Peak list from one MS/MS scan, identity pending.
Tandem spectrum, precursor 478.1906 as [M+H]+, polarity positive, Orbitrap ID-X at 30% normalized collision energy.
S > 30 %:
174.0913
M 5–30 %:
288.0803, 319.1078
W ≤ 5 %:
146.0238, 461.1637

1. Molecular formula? C25H27N5O3S
2. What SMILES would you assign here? C(=O)(NCCc1c[nH]c2ccc(OC)cc12)c1cccc(NC(=O)c2nnc(CC(C)C)s2)c1
3. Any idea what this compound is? N-(3-{[2-(5-METHOXY-1H-INDOL-3-YL)ETHYL]CARBAMOYL}PHENYL)-5-(2-METHYLPROPYL)-1,3,4-THIADIAZOLE-2-CARBOXAMIDE
